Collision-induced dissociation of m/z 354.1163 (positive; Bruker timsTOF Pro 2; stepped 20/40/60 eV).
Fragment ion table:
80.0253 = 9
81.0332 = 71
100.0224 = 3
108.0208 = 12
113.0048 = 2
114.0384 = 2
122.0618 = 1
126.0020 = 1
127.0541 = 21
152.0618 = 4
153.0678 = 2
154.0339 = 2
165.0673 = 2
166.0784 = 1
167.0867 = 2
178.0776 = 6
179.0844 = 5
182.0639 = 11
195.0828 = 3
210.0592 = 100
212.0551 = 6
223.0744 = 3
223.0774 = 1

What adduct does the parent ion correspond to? [M+H]+. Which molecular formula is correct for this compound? C20H19NO3S. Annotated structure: O=C(c1ccc(COc2ccc3ccccc3c2)o1)N1CCSCC1.
